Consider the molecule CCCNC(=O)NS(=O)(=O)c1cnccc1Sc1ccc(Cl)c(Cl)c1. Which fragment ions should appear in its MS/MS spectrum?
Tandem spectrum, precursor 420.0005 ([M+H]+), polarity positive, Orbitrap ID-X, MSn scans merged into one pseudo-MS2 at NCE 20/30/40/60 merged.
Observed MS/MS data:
BEGIN PEAKS
334.947:100 C11H9Cl2N2O2S2+
253.959:93 C11H6Cl2NS+
195.113:67
218.990:21
151.087:10
94.053:9
43.018:7 C2H3O+
98.006:6 C4H4NS+
109.076:6
97.076:5
360.927:5 C12H7Cl2N2O3S2+
177.102:5
END PEAKS
